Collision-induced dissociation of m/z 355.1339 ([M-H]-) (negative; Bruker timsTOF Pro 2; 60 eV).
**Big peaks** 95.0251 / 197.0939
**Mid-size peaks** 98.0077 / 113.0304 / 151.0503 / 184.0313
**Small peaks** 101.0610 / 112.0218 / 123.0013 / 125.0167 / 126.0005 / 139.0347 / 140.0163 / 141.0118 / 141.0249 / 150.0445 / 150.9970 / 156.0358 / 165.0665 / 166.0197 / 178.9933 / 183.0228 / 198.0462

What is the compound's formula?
C16H24N2O5S
Precursor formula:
C16H23N2O5S-
Elucidated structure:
COC(=O)c1nc(NC(=O)CCOC2CCOCC2)sc1C(C)C
